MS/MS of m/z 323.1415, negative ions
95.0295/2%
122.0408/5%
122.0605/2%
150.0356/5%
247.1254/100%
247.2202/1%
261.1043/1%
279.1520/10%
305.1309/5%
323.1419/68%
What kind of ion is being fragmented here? [M-H]-
Molecular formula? C16H21FN2O4
Neutral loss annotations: H2O (water) to 305.1309; CO2 (carbon dioxide) to 279.1520
What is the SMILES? COCC1(C(=O)O)CCCN1CC(=O)NCc1ccc(F)cc1
Which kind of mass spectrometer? Bruker timsTOF Pro 2
Which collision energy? stepped 20/40/60 eV
Collision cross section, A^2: 176.3
